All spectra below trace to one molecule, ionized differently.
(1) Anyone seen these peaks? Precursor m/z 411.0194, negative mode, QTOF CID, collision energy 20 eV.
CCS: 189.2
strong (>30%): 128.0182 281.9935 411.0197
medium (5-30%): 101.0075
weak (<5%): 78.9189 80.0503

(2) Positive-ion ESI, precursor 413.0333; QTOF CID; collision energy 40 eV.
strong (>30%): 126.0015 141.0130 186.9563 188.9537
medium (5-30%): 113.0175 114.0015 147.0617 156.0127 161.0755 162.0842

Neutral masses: 412.0267 from 411.0194 as [M-H]-; 412.0260 from 413.0333 as [M+H]+.
Determine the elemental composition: C17H18BrFN2O2S. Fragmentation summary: from the [M+H]+ precursor, 186.9563 C7H5BrF+; 162.0842 C11H11F+; 161.0755 C11H10F+; 156.0127 C6H6NO2S+. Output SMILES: COCc1ncsc1C(=O)NC(CC1CC1)c1cc(F)cc(Br)c1. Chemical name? N-[1-(3-bromo-5-fluorophenyl)-2-cyclopropylethyl]-4-(methoxymethyl)-1,3-thiazole-5-carboxamide.
